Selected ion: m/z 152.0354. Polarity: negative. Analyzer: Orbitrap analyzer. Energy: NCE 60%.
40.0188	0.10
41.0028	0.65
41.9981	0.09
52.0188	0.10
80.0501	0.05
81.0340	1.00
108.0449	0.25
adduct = [M-H]-
formula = C7H7NO3
fragments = 108.0449 C6H6NO-; 52.0188 C3H2N-; 40.0188 C2H2N-
neutral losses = CO2 (carbon dioxide) to 108.0449
name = 4-cyclopropyl-1,3-oxazole-5-carboxylic acid
smiles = o1cnc(C2CC2)c1C(=O)O
